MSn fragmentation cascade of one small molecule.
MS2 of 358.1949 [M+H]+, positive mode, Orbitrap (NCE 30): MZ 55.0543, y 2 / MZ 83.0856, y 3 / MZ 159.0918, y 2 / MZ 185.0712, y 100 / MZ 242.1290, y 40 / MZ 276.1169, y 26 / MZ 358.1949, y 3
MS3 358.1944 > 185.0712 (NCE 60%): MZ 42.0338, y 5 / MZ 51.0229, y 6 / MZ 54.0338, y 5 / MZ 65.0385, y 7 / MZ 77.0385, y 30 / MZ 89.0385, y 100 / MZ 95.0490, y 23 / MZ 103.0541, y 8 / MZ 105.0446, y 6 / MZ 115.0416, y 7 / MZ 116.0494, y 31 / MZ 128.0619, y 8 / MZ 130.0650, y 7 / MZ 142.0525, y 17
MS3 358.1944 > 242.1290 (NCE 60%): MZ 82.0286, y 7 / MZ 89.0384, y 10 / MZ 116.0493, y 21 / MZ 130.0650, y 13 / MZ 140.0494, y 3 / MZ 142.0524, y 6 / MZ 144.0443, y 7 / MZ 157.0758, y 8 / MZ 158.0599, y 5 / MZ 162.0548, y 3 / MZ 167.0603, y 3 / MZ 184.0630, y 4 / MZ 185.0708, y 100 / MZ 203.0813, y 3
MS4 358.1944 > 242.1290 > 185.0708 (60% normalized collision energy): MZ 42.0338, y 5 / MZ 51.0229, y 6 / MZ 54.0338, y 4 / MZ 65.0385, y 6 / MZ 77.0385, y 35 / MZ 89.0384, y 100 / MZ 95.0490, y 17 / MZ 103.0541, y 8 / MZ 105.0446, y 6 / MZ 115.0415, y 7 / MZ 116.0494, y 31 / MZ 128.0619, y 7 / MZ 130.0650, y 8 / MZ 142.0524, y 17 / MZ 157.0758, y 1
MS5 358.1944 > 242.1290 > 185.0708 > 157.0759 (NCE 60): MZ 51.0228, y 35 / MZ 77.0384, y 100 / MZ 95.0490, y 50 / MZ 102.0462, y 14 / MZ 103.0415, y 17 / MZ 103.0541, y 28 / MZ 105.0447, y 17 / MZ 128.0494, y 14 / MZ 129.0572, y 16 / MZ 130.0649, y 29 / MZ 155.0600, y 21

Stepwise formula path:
C20H28N3OS+ -(C9H19NS)-> C11H9N2O+
C20H28N3OS+ -(C6H12S)-> C14H16N3O+ -(C3H7N)-> C11H9N2O+ -(CO)-> C10H9N2+
1. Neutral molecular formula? C20H27N3OS
2. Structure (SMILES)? c1c(C)nn(-c2ccccc2)c1C(=O)NCCCSC1CCCCC1
3. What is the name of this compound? N-[3-(CYCLOHEXYLSULFANYL)PROPYL]-3-METHYL-1-PHENYL-1H-PYRAZOLE-5-CARBOXAMIDE
